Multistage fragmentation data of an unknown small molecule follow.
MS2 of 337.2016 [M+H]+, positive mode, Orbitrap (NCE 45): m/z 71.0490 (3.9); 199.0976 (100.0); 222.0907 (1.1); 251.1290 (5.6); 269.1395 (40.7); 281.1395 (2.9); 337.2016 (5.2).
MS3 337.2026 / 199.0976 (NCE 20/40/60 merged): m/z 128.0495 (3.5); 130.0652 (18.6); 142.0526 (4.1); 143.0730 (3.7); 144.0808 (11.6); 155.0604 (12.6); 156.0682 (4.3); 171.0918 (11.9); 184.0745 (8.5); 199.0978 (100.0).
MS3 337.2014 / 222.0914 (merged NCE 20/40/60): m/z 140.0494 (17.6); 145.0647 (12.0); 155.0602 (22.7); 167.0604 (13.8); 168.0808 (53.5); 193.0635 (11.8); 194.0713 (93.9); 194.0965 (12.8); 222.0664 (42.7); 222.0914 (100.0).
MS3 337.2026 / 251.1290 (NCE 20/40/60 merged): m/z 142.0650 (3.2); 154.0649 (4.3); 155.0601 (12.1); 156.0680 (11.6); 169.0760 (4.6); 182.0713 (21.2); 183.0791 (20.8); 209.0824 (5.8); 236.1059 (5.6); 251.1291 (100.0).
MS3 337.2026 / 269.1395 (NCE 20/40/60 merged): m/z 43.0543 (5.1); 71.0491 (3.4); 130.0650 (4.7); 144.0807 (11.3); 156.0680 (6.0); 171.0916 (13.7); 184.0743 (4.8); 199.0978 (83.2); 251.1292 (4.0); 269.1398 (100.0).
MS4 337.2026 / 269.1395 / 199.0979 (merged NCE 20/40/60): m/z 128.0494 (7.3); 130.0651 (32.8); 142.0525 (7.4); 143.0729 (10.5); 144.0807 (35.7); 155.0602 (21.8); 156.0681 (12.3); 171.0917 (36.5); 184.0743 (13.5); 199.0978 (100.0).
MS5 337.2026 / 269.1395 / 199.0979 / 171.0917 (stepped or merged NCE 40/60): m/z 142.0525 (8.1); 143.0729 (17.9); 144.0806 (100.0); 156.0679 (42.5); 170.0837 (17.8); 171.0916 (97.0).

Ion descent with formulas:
C20H25N4O+, minus C9H14O gives C11H11N4+
C20H25N4O+, minus C5H10O gives C15H15N4+
C20H25N4O+, minus C5H8 gives C15H17N4O+, minus C4H6O gives C11H11N4+, minus N2 gives C11H11N2+
FORMULA	C20H24N4O
SMILES	CCCc1nc(-c2cc3ccc(C)cc3nc2NC2CCCC2)no1
